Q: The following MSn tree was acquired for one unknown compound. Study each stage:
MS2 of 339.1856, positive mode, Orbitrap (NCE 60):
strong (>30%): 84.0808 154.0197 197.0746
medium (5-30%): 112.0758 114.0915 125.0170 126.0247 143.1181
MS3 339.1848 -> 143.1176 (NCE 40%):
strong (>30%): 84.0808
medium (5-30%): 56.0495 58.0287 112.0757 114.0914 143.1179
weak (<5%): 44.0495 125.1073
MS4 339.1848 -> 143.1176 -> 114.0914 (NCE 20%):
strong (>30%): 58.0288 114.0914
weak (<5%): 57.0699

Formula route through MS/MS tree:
C16H27N4O2S+ -(C9H12N2OS)-> C7H15N2O+ -(CH3N)-> C6H12NO+
Adduct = [M+H]+
Formula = C16H26N4O2S
Smiles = CNC(=O)C1CCCN(C(=O)Nc2sc(C)nc2CC(C)C)C1
